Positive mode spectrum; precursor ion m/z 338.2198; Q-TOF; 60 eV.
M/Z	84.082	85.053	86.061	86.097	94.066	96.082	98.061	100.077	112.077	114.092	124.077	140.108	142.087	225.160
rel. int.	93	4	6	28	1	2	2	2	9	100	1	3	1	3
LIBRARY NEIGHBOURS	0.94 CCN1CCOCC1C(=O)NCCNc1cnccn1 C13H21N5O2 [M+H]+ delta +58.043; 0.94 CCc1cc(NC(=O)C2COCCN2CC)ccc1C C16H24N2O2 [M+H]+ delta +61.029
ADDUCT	[M+H]+
CANDIDATE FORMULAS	C16H27N5O3 (+3.4 ppm), C14H24FN9 (-4.0 ppm), C16H35NO2S2 (+4.8 ppm), C13H31N5O3S (-6.6 ppm); 16 CHNOPSFCl formulas within 10 ppm
FORMULA	C16H27N5O3
DIAGNOSTIC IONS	84.082 = tetrahydropyridinium (piperidine type)
RDBE	6
GROUPS	amide; tertiary amine; piperidine; morpholine
SMILES	CCN1CCOC(C(=O)N2CCC(c3nc(N(C)C)no3)CC2)C1
NAME	5-[1-(4-ethylmorpholine-2-carbonyl)piperidin-4-yl]-N,N-dimethyl-1,2,4-oxadiazol-3-amine
